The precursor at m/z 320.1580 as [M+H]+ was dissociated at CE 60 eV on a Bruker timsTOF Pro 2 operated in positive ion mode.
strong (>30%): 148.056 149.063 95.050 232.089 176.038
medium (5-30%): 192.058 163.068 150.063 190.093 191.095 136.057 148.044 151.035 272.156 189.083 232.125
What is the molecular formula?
C17H19F2N3O
Annotation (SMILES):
Cc1cc(C)n(-c2ccc(NC(=O)C3(F)CCCC3)cc2F)n1
